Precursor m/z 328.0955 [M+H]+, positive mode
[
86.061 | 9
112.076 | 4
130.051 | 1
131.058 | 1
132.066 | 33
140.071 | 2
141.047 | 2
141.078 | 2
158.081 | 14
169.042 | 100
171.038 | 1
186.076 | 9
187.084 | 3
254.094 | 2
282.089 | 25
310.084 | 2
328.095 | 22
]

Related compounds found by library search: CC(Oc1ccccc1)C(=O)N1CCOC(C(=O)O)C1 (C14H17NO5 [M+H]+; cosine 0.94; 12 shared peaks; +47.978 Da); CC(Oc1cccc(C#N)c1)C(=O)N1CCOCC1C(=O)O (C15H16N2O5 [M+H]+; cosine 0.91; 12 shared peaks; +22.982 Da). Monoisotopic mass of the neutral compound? 327.0874. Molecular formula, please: C15H18ClNO5. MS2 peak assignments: 282.089 C14H17ClNO3+, 186.076 C8H12NO4+, 169.042 C9H10ClO+, 158.081 C7H12NO3+, 132.066 C5H10NO3+, 112.076 C6H10NO+, 86.061 C4H8NO+. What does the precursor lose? CH2O2 (formic acid (or H2O + CO)) to 282.089. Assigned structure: Cc1ccc(Cl)c(OC(C)C(=O)N2CCOCC2C(=O)O)c1. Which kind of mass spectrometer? Bruker timsTOF Pro 2. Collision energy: 20 eV. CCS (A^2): 170.7.
